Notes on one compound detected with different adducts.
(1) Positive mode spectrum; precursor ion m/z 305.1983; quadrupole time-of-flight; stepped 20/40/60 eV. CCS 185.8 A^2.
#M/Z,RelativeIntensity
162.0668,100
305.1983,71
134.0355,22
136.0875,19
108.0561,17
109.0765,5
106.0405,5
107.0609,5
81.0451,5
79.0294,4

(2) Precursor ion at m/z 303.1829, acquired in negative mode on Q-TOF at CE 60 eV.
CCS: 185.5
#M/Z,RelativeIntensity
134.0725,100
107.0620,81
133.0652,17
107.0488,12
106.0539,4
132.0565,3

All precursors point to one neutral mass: 304.1910 from 305.1983 as [M+H]+; 304.1902 from 303.1829 as [M-H]-.
Question: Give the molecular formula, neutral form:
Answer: C16H24N4O2
Question: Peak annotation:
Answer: from the [M-H]- precursor, 134.0725 C7H8N3-, 132.0565 C7H6N3-, 107.0620 C6H7N2-, 107.0488 C7H7O-, 106.0539 C6H6N2-
Question: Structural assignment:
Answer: CC1(C)CC(NC(=O)Nc2cnc(C3CC3)nc2)C(C)(C)O1
